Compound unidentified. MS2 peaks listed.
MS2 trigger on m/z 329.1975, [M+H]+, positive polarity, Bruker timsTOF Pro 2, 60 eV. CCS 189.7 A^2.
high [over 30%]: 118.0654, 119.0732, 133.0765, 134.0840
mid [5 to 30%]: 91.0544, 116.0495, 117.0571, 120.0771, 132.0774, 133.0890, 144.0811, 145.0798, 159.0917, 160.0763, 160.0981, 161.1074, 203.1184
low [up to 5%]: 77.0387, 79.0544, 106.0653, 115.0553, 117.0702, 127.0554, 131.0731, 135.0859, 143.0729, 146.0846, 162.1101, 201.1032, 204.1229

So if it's [M+H]+, the molecule itself is 329.1975 - 1.0073 = 328.1902 Da.
30 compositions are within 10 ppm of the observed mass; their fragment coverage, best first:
C18H24N4O2 +0.9 ppm, 93%
C11H21FN10O +5.6 ppm, 90%
C16H23F3N4 +8.4 ppm, 85%
Top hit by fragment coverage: C18H24N4O2 [+0.9 ppm, RDBE 9]
Annotated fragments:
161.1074 C10H13N2+, loss of C8H12N2O2
160.0981 C10H12N2+, loss of C8H13N2O2
159.0917 C10H11N2+, loss of C8H14N2O2
144.0811 C10H10N+, loss of C8H15N3O2
134.0840 C8H10N2+, loss of C10H15N2O2
133.0890 C9H11N+, loss of C9H14N3O2
133.0765 C8H9N2+, loss of C10H16N2O2
119.0732 C8H9N+, loss of C10H16N3O2
118.0654 C8H8N+, loss of C10H17N3O2
Rough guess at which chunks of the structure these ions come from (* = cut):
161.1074 *C(C)Nc1ccc2c(c1)CCN2*
160.0981 *C(C)Nc1ccc2c(c1)CCN2*
159.0917 *C(C)Nc1ccc2c(c1)CCN2*
134.0840 *Nc1ccc2c(c1)CCN2*
Candidate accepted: CCCCc1noc(C(C)Nc2ccc3c(c2)CCN3C(C)=O)n1, C18H24N4O2.
